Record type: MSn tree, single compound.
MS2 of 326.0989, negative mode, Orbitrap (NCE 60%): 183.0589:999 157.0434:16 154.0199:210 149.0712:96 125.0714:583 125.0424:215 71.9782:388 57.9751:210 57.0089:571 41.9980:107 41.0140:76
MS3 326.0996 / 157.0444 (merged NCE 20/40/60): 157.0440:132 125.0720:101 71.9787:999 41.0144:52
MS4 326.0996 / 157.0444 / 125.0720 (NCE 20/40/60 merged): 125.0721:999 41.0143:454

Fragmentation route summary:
C14H20N3O2S2-, minus C8H11NOS gives C6H9N2OS-, minus S gives C6H9N2O-
adduct: [M-H]-
formula: C14H21N3O2S2
smiles: Cc1scc(C(=O)NNC(=S)NCC2CCCO2)c1CC
